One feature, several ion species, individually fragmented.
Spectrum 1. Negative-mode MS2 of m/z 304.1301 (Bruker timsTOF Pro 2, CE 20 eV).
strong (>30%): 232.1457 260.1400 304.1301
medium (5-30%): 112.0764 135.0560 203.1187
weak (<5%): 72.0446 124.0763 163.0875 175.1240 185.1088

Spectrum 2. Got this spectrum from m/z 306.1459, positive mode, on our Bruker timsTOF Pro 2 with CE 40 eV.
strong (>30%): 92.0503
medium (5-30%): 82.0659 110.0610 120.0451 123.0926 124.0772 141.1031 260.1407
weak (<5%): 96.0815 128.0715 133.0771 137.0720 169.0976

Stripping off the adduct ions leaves 305.1374 from 304.1301 as [M-H]-, 305.1386 from 306.1459 as [M+H]+.
formula	C15H19N3O4
fragments	from the [M+H]+ precursor, 141.1031 C7H13N2O+, 124.0772 C7H10NO+, 120.0451 C7H6NO+, 110.0610 C6H8NO+, 92.0503 C6H6N+
smiles	CNC(=O)C1CCC(C(=O)O)N(C(=O)c2ncccc2C)C1
